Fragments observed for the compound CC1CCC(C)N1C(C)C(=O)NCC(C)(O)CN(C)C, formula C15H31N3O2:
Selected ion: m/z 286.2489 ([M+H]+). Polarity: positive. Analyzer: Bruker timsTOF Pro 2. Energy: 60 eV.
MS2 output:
# big peaks
126.1282
# mid-size peaks
70.0660, 83.0864
# small peaks
84.0816, 98.0972
CCS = 170.1
